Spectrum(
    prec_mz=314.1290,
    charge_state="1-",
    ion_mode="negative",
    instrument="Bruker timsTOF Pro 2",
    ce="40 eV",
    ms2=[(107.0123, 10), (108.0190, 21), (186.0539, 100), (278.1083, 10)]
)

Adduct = [M-H]-
Formula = C12H21N5O3S
Smiles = CCN1CCCN(C(=O)Cn2cc(S(N)(=O)=O)cn2)CC1
